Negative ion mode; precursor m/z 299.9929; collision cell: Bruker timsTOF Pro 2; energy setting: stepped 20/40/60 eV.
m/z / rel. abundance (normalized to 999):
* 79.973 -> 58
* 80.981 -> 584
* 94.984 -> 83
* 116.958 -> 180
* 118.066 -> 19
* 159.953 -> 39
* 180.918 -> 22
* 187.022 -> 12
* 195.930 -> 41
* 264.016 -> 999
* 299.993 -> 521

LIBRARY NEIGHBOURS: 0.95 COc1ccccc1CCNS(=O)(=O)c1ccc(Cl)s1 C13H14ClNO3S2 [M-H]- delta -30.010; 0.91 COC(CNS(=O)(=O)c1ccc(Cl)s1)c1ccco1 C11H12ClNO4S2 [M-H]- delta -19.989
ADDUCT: [M-H]-
FORMULA: C12H12ClNO2S2
FRAGMENTS: 264.016 C12H10NO2S2-, 195.930 C4H3ClNO2S2-, 159.953 C4H2NO2S2-, 116.958 C4H2ClS-, 80.981 C4HS-, 79.973 C4S-
SMILES: O=S(=O)(NCCc1ccccc1)c1ccc(Cl)s1
